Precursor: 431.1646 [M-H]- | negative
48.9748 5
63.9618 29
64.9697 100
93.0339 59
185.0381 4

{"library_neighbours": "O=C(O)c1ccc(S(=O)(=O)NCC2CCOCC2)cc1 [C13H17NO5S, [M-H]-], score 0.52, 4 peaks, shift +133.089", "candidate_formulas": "C22H28N2O5S (0.0 ppm), C21H30ClFO6 (+0.9 ppm), C12H24ClF3N10O2 (-1.3 ppm), C23H24N6OS (-3.1 ppm), C13H27F2N6O6P (+4.9 ppm); 90 CHNOPSFCl formulas within 5 ppm", "formula": "C22H28N2O5S", "precursor_ion": "C22H27N2O5S-", "fragments": "93.0339 C6H5O-, 64.9697 HO2S-, 63.9618 O2S-", "smiles": "COc1ccc(CCS(=O)(=O)NCC2CCN(C(=O)Oc3ccccc3)CC2)cc1", "instrument": "Orbitrap ID-X", "collision_energy": "NCE 60%"}
